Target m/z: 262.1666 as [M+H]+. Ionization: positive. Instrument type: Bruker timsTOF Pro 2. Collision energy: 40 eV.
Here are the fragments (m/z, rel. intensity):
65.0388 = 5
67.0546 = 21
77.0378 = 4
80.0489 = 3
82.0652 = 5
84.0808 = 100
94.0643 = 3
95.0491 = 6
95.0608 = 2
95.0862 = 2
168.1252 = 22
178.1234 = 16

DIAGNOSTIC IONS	84.0808 = tetrahydropyridinium (piperidine type)
FORMULA	C13H19N5O
GROUPS	amide; piperidine
SMILES	O=C(C1CC12CC2)N1CCCCC1Cc1nn[nH]n1
